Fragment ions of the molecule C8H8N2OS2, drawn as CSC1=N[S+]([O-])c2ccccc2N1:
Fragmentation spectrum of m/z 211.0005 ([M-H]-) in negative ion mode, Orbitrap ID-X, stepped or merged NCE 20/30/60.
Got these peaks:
strong (>30%): 164.005 211.000
medium (5-30%): 132.033 57.975
weak (<5%): 162.997 115.030 135.002
